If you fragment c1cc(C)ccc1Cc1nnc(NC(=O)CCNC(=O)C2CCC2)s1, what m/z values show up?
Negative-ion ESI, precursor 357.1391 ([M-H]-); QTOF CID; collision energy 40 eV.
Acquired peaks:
strong (>30%): 194.094 204.060 [C10H10N3S-]
medium (5-30%): 95.025 [C4H3N2O-] 98.061 [C5H8NO-] 112.051 166.062 258.070 [C13H12N3OS-]
weak (<5%): 72.986 83.025 [C3H3N2O-] 152.071 [C8H10NO2-] 162.038 357.138 [C18H21N4O2S-]
